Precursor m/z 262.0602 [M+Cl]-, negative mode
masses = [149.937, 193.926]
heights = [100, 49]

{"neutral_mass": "227.0906", "candidate_formulas": "C9H13N3O4 (+0.8 ppm), C9H19ClFNS (-1.2 ppm), C7H15F2N3OS (+1.8 ppm), C6H14FN3O5 (-4.2 ppm)", "formula": "C9H13N3O4", "instrument": "Orbitrap ID-X", "collision_energy": "15% (normalized)"}
